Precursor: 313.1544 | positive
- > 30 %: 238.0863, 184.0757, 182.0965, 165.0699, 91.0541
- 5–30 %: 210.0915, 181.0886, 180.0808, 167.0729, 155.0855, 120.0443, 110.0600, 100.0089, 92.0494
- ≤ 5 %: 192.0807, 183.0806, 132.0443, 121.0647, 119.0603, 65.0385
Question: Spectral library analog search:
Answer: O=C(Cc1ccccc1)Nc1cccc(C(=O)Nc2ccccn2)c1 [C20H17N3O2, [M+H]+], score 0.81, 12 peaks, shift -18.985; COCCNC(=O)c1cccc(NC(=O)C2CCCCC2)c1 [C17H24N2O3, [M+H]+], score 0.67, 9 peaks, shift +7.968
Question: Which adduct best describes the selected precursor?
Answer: [M+H]+
Question: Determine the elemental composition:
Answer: C18H20N2O3
Question: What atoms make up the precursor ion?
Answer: C18H21N2O3+
Question: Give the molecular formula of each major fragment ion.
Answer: 238.0863 C15H12NO2+, 182.0965 C13H12N+, 91.0541 C7H7+
Question: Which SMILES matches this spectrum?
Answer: COCCNC(=O)c1cccc(NC(=O)Cc2ccccc2)c1
Question: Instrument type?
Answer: Orbitrap ID-X
Question: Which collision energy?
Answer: 60% (normalized)
